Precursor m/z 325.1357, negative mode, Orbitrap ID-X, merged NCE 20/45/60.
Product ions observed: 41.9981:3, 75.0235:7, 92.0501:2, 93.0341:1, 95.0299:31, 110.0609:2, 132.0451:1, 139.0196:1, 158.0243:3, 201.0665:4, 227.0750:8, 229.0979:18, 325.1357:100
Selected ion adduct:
[M-H]-
Calc. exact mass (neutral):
326.1431
Formulas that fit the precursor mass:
C19H19FN2O2 (-0.2 ppm), C13H27ClN2O3S (-0.4 ppm), C10H22N4O8 (-2.4 ppm), C14H19F5N2O (+3.7 ppm); 22 CHNOPSFCl formulas within 5 ppm
MolecularFormula:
C19H19FN2O2
Structure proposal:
O=C(Nc1ccc(CC(=O)N2CCCC2)cc1)c1cccc(F)c1
